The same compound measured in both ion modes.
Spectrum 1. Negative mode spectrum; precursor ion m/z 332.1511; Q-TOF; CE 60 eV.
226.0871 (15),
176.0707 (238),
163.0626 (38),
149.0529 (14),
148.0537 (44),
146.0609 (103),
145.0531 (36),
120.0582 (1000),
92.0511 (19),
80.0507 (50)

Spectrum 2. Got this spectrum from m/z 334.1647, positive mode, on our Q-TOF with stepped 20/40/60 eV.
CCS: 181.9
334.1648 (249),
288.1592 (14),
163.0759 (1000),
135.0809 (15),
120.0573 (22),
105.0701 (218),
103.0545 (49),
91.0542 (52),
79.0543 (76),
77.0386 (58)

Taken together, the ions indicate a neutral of 333.1584 from 332.1511 as [M-H]-, 333.1574 from 334.1647 as [M+H]+.
Formula: C18H23NO5
Fragments: from the [M+H]+ precursor, 163.0759 C10H11O2+, 105.0701 C8H9+, 91.0542 C7H7+, 79.0543 C6H7+, 77.0386 C6H5+
Name: (3aS,7aS)-2-(4-methoxy-3,5-dimethylbenzoyl)-octahydropyrano[3,4-c]pyrrole-7a-carboxylic acid
Smiles: COc1c(C)cc(C(=O)N2CC3COCCC3(C(=O)O)C2)cc1C
